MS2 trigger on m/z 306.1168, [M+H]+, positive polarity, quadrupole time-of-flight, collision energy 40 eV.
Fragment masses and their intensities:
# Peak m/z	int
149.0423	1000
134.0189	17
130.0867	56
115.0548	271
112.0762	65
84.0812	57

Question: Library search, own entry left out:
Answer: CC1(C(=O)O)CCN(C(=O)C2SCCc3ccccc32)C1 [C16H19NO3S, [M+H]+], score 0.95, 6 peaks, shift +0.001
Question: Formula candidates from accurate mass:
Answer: C6H15ClF3N9 (+1.4 ppm), C16H19NO3S (+3.1 ppm), C12H19NO8 (-5.1 ppm), C10H19ClF3N3O2 (-7.4 ppm), C8H18ClF2N5O3 (+9.5 ppm); 38 CHNOPSFCl formulas within 10 ppm
Question: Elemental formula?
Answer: C16H19NO3S
Question: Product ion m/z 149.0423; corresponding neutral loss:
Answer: C7H11NO3
Question: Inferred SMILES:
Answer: O=C(O)C1CCCN(C(=O)C2SCCc3ccccc32)C1
